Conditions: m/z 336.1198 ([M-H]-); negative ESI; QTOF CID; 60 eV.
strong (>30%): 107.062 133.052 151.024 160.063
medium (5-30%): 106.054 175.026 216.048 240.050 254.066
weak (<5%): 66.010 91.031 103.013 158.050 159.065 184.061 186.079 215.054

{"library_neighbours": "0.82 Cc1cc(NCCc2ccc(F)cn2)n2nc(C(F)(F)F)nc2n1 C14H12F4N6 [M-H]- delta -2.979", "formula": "C14H14F3N7", "fragments": "254.066 C10H7F3N5-, 216.048 C7H5F3N5-, 160.063 C7H6N5-, 133.052 C6H5N4-, 107.062 C6H7N2-", "smiles": "Cc1cc(N2CCC(c3ncc[nH]3)C2)n2nc(C(F)(F)F)nc2n1"}
